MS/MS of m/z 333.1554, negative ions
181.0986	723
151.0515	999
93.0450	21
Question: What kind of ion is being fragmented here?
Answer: [M-H]-
Question: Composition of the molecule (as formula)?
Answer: C16H22N4O4
Question: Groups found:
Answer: ester; amide; methoxy; secondary amine; pyridine
Question: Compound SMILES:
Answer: COC(=O)c1cccc(NC(=O)CNC2(C(N)=O)CCCCC2)n1
Question: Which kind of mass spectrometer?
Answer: Bruker timsTOF Pro 2
Question: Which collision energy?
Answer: 20 eV
Question: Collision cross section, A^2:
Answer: 206.0
